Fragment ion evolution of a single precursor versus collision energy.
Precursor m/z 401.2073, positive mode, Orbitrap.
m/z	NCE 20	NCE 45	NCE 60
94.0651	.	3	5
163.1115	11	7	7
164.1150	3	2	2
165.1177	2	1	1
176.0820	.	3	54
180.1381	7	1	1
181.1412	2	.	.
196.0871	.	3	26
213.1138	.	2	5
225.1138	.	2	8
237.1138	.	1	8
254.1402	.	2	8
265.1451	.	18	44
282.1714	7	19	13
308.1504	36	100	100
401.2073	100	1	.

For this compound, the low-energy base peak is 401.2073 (C23H25N6O+) and the high-energy base peak is 308.1504 (C17H18N5O+).
Precursor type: [M+H]+. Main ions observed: 308.1504 C17H18N5O+; 282.1714 C16H20N5+; 265.1451 C16H17N4+; 196.0871 C12H10N3+; 176.0820 C9H10N3O+. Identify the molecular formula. C23H24N6O. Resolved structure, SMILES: O=C(Nc1ccccc1)N1CCC(Nc2nc(-c3cccnc3)nc3c2CCC3)C1.
